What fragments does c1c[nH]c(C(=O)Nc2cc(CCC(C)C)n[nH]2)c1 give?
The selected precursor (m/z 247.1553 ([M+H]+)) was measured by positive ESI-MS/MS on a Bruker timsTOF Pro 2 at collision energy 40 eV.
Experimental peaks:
| mz | intensity | ion |
| ---: | ---: | ---: |
| 68.050 | 0.047 | C4H6N+ |
| 84.056 | 0.333 | C3H6N3+ |
| 94.029 | 0.135 | C5H4NO+ |
| 96.056 | 0.050 | C4H6N3+ |
| 97.064 | 0.085 |  |
| 110.035 | 0.179 | C4H4N3O+ |
| 110.072 | 0.027 | C5H8N3+ |
| 122.035 | 0.079 | C5H4N3O+ |
| 123.043 | 0.046 | C5H5N3O+ |
| 136.051 | 0.034 | C6H6N3O+ |
| 154.134 | 1.000 | C8H16N3+ |
| 172.075 | 0.065 |  |
| 180.113 | 0.291 | C9H14N3O+ |
| 229.145 | 0.105 | C13H17N4+ |
